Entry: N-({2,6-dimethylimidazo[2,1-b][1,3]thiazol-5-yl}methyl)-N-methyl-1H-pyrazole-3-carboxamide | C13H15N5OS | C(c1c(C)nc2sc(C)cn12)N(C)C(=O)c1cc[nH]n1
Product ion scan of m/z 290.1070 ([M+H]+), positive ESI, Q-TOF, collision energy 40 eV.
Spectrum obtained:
Big peaks (>30%): 165.0487 [C8H9N2S+], 95.0243 [C4H3N2O+]
Mid-size peaks (5-30%): 153.0486 [C7H9N2S+], 196.0908 [C9H14N3S+], 139.0329 [C6H7N2S+], 167.0473, 108.0563 [C5H6N3+]
Small peaks (<5%): 82.0656, 176.0810
